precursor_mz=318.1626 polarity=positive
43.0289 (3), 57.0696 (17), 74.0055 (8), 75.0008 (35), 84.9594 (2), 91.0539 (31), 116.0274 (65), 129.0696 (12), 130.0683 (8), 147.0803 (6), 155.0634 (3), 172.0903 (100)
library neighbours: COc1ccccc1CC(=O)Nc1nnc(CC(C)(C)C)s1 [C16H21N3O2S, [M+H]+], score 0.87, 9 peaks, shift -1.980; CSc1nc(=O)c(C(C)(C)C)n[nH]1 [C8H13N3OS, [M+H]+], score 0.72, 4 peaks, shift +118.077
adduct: [M+H]+
candidate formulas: C14H21F2N3O3 (+0.7 ppm), C10H20FN9S (+2.2 ppm), C17H23N3OS (-2.7 ppm), C9H25ClFN7S (-3.6 ppm), C17H20FN3O2 (+4.3 ppm); 15 CHNOPSFCl formulas within 5 ppm
formula: C17H23N3OS
fragments: 172.0903 C7H14N3S+; 116.0274 C3H6N3S+; 91.0539 C7H7+
smiles: n1nc(CC(C)(C)C)sc1NC(=O)CCCc1ccccc1
instrument: Orbitrap ID-X
collision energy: NCE 60
